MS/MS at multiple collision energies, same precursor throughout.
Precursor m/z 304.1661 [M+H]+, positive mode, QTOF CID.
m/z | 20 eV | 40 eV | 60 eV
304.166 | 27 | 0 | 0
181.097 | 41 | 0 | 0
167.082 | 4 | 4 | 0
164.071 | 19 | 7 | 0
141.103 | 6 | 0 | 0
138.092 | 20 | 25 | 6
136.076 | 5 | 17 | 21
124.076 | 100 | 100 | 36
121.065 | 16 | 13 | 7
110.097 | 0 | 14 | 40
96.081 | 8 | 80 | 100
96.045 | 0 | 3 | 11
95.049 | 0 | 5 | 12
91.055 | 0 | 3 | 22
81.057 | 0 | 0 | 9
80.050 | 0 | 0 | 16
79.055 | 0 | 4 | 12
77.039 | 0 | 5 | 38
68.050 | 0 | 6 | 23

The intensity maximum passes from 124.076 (C7H10NO+) at low energy to 96.081 (C6H10N+) at high energy.
fragments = 181.097 C9H13N2O2+, 164.071 C9H10NO2+, 138.092 C8H12NO+, 136.076 C8H10NO+, 124.076 C7H10NO+, 121.065 C8H9O+, 110.097 C7H12N+, 96.081 C6H10N+
formula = C16H21N3O3
smiles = C1Cc2occc2CN(C(=O)NC2CC(=O)N(C3CC3)C2)C1
name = N-(1-cyclopropyl-5-oxopyrrolidin-3-yl)-4H,5H,6H,7H,8H-furo[3,2-c]azepine-5-carboxamide
